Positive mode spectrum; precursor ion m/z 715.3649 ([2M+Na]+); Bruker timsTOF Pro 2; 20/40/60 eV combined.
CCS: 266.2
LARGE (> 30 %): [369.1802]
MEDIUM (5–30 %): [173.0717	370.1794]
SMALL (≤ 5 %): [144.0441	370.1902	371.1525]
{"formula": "C19H26N2O4", "smiles": "CC(=O)Nc1ccc(NC(=O)C(C)(CC(=O)O)C2CCCCC2)cc1"}
